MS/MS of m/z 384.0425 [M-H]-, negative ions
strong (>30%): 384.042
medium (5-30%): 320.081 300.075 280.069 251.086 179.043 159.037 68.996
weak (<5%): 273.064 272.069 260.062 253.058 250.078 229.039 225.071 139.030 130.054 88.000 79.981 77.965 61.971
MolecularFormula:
C16H11F4N3O2S
Canonical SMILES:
c1c(C(F)(F)F)nn(-c2ccc(S(N)(=O)=O)cc2)c1-c1ccc(F)cc1
Name:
Mavacoxib
Instrument:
Orbitrap ID-X
Energy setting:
merged NCE 20/45/60
